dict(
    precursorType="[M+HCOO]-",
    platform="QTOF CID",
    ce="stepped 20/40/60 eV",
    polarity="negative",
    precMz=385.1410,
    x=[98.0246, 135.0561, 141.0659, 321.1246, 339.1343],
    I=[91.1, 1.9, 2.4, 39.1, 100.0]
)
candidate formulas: C19H20N2O4 (+1.4 ppm), C17H25FN2S2 (-4.5 ppm), C10H25N6O3PS (-5.4 ppm), C12H25FN4O2S2 (+7.4 ppm); 64 CHNOPSFCl formulas within 10 ppm
formula: C19H20N2O4
fragments: 339.1343 C19H19N2O4-; 321.1246 C19H17N2O3-; 98.0246 C4H4NO2-
smiles: O=C(Cc1coc2cc3c(cc12)CCC3)NCCN1C(=O)CCC1=O
